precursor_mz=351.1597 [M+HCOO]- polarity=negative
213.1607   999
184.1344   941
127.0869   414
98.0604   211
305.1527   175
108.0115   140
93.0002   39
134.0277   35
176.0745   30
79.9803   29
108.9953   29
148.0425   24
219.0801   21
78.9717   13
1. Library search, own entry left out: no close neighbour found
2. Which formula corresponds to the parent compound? C13H26N2O4S
3. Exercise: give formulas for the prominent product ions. 305.1527 C13H25N2O4S-, 213.1607 C11H21N2O2-, 184.1344 C10H18NO2-, 134.0277 C4H8NO2S-, 127.0869 C6H11N2O-, 108.0115 C2H6NO2S-, 98.0604 C5H8NO-, 93.0002 C2H5O2S-
4. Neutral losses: CH2O2 (formic acid from the adduct) to 305.1527
5. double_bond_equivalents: 2
6. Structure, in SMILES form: CCS(=O)(=O)N1CCCC(C(=O)NC(C)(C)CCO)C1
7. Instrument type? Bruker timsTOF Pro 2
8. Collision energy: 40 eV
9. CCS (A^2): 178.8
